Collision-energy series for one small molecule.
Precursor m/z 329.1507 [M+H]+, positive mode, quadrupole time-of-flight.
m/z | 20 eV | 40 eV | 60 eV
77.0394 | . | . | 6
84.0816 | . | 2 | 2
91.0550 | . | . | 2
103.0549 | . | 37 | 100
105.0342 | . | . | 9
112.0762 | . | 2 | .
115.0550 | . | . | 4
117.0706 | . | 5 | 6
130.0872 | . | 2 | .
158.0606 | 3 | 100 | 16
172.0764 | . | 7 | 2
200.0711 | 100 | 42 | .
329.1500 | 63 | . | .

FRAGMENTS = 200.0711 C12H10NO2+; 158.0606 C10H8NO+
FORMULA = C18H20N2O4
SMILES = C1CC(C(=O)O)CN(C(=O)CCc2ncc(-c3ccccc3)o2)C1
